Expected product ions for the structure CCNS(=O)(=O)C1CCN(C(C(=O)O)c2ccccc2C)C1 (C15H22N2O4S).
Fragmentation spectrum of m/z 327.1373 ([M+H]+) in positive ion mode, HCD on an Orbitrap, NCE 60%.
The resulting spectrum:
{46.0649, 9}|{70.0647, 49}|{79.0538, 6}|{91.0538, 31}|{93.0694, 100}|{95.0487, 15}|{103.0537, 54}|{109.0444, 5}|{121.0643, 38}|{134.0266, 4}|{140.0335, 7}|{147.0546, 3}|{149.0591, 7}|{165.0655, 8}|{172.1115, 8}|{179.0844, 4}.
